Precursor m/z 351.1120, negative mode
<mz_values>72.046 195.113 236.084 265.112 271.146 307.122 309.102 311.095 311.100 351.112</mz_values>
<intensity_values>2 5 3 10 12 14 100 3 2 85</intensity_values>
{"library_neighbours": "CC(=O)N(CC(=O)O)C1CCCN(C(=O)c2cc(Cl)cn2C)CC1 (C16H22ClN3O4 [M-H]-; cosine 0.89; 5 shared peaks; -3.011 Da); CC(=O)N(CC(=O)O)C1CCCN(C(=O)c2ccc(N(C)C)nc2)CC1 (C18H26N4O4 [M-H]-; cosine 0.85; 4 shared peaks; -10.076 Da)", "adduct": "[M-H]-", "neutral_mass": "352.1190", "formula": "C17H21ClN2O4", "fragments": "309.102 C15H18ClN2O3-; 307.122 C16H20ClN2O2-; 271.146 C16H19N2O2-; 265.112 C14H18ClN2O-; 195.113 C10H15N2O2-", "neutral_losses": "C2H2O (ketene) to 309.102, CO2 (carbon dioxide) to 307.122", "name": "2-{N-[1-(3-chlorobenzoyl)azepan-4-yl]acetamido}acetic acid", "smiles": "CC(=O)N(CC(=O)O)C1CCCN(C(=O)c2cccc(Cl)c2)CC1", "instrument": "Bruker timsTOF Pro 2", "collision_energy": "20 eV", "ccs": "182.4"}
